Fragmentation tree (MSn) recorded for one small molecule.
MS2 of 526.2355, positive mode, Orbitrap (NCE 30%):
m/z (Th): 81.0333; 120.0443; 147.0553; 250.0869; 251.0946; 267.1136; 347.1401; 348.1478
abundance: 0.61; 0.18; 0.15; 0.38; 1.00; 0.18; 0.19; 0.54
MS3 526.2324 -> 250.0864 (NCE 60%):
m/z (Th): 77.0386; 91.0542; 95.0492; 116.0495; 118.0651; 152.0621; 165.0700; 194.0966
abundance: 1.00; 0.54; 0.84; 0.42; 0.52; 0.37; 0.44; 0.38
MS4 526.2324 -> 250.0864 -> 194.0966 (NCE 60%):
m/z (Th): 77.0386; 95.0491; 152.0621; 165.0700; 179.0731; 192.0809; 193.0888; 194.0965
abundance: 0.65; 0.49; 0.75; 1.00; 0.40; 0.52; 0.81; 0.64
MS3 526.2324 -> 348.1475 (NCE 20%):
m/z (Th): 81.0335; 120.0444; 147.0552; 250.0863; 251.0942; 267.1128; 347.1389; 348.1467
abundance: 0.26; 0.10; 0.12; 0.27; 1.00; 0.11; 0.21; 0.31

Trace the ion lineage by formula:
C31H32N3O5+ -(C15H20N2O3)-> C16H12NO2+ -(C2O2)-> C14H12N+
Determine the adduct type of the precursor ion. [M+H]+
What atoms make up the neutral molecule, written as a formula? C31H31N3O5
Assign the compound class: Diazanaphthalenes / Benzodiazines
Propose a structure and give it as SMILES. COc1ccc(C2Nc3ccccc3C(=O)N2Cc2ccco2)cc1COc1c(C)cc(NC(C)=O)cc1C
